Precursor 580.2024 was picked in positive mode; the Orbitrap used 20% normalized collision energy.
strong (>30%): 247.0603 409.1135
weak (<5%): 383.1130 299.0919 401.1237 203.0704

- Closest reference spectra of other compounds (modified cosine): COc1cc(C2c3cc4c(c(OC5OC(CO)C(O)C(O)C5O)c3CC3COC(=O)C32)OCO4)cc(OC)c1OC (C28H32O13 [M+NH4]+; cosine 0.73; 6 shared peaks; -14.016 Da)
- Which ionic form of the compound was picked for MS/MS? [M+NH4]+
- Anyone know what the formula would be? C27H30O13
- What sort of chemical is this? Lignans, neolignans and related compounds > Lignan glycosides
- npclassifier: Shikimates and Phenylpropanoids > Lignans
- Give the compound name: alpha-peltatin-beta-D-glucoside
- Candidate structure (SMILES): COc1cc(C2c3cc4c(c(OC5OC(CO)C(O)C(O)C5O)c3CC3COC(=O)C32)OCO4)cc(OC)c1O
- Which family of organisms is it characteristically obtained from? Berberidaceae
